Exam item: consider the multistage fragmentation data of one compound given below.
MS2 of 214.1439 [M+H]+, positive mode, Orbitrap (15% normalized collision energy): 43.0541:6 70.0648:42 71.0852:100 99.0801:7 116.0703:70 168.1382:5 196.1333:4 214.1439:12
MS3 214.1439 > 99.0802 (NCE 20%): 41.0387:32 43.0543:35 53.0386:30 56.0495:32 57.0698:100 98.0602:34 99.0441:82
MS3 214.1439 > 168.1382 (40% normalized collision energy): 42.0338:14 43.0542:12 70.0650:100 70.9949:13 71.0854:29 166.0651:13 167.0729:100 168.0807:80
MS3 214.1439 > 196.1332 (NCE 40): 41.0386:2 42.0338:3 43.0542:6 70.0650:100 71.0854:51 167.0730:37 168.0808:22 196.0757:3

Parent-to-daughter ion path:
C11H20NO3+ -(C5H9NO2)-> C6H11O+
C11H20NO3+ -(CH2O2)-> C10H18NO+
C11H20NO3+ -(H2O)-> C11H18NO2+
Composition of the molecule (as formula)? C11H19NO3. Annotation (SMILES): CC(C)C(C)C(=O)NC1(C(=O)O)CCC1.
